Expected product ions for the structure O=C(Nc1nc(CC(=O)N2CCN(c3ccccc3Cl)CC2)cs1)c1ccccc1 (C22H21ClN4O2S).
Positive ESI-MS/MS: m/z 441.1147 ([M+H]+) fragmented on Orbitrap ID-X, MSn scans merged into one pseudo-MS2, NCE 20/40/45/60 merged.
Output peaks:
- major: 441.1142; 197.0840; 154.0416; 118.0650; 105.0333; 95.0490; 77.0384; 51.0229
- moderate: 245.0379; 217.0432; 119.0728; 105.0447; 91.0541; 53.0385; 44.0494
- minor: 70.0650
